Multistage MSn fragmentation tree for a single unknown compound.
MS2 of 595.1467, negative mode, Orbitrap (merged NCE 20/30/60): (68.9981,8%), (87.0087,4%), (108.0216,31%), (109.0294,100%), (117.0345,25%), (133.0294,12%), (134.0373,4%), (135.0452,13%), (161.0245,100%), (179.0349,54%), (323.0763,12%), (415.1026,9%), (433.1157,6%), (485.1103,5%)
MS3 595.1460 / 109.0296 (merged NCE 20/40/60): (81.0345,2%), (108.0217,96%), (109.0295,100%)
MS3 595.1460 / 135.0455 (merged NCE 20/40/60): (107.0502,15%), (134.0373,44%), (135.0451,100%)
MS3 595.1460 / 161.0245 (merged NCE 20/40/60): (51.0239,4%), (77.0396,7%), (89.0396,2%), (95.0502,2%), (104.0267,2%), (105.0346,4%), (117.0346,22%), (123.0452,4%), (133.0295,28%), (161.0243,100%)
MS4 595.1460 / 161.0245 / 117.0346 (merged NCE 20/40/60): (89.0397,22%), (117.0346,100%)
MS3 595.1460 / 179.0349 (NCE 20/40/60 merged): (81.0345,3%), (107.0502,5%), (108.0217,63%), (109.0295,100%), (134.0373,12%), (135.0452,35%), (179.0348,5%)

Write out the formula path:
C30H27O13-, minus C24H22O11 gives C6H5O2-
C30H27O13-, minus C22H20O11 gives C8H7O2-
C30H27O13-, minus C21H22O10 gives C9H5O3-, minus CO2 gives C8H5O-
C30H27O13-, minus C21H20O9 gives C9H7O4-
By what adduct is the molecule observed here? [M-H]-
What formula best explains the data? C30H28O13
What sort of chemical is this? Lipids and lipid-like molecules > Saccharolipids
Write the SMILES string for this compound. O=C1C=CC(O)(C=CC(=O)OCC2OC(Oc3ccc(O)cc3)C(O)C(OC(=O)C=CC3(O)C=CC(=O)C=C3)C2O)C=C1
